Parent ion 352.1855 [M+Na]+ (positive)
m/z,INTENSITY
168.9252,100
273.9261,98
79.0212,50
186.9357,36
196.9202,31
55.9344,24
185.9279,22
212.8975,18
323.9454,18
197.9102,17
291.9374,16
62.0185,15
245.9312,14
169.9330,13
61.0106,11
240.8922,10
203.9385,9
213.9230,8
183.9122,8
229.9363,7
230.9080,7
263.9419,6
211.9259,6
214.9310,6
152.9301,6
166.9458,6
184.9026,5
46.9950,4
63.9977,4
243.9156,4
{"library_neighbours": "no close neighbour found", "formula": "C16H23N7O", "instrument": "Orbitrap ID-X, MSn scans merged into one pseudo-MS2", "collision_energy": "merged NCE 15/20/40/60"}
